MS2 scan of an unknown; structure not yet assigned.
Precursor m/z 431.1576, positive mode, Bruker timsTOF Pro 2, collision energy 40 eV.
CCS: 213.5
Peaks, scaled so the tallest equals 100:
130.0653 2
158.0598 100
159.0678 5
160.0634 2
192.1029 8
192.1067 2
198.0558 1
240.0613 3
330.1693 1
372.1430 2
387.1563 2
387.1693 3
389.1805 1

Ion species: [M+Na]+. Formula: C23H24N2O5. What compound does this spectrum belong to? 2-[6,7-dimethoxy-2-(1-methyl-1H-indole-3-carbonyl)-1,2,3,4-tetrahydroisoquinolin-1-yl]acetic acid. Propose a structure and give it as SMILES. COc1cc2c(cc1OC)C(CC(=O)O)N(C(=O)c1cn(C)c3ccccc13)CC2.
